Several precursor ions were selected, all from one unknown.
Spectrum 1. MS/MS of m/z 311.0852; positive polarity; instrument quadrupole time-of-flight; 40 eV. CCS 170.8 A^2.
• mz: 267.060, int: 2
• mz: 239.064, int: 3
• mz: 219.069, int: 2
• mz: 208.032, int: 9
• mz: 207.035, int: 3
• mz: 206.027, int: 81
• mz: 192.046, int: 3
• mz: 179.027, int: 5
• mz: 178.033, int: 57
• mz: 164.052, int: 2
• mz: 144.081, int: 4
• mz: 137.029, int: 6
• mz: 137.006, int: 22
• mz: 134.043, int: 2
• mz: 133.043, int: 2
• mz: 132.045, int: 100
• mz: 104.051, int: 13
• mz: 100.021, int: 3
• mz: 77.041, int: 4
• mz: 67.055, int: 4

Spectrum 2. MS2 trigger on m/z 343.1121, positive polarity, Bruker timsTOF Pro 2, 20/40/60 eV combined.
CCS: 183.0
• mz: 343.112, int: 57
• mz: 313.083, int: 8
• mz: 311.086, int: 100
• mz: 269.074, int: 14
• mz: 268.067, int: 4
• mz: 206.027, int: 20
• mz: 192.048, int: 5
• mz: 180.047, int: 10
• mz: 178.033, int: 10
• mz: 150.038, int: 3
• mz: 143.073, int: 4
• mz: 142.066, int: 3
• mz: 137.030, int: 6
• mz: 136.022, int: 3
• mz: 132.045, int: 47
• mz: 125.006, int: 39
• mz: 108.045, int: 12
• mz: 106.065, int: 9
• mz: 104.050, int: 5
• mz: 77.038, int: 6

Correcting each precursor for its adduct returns 342.1041 from 311.0852 as [M+H-CH3OH]+; 342.1048 from 343.1121 as [M+H]+.
Which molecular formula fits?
C18H18N2O3S
What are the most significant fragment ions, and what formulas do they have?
from the [M+H-CH3OH]+ precursor, 206.027 C10H8NO2S+; 178.033 C9H8NOS+; 137.029 C7H7NS+; 132.045 C8H6NO+; 104.051 C7H6N+
Propose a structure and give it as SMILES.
COCc1ccccc1NC(=O)c1sc(-c2ccc(C)o2)nc1C
